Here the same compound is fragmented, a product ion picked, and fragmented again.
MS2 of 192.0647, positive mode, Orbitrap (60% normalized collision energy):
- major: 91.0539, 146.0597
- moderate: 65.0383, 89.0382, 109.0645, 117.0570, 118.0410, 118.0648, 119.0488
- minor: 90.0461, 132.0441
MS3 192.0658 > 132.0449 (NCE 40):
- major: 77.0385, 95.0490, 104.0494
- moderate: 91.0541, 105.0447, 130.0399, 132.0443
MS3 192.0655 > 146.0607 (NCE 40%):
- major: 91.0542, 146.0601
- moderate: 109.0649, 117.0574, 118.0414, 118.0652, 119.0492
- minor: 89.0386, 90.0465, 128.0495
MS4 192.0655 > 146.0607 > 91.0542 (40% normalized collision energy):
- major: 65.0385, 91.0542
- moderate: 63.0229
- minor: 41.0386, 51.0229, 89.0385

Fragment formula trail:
C10H10NO3+ -(C2H4O2)-> C8H6NO+
C10H10NO3+ -(CH2O2)-> C9H8NO+ -(C2HNO)-> C7H7+
Ion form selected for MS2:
[M+H]+
What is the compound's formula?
C10H9NO3
Enter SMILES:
O=C(O)CN1Cc2ccccc2C1=O
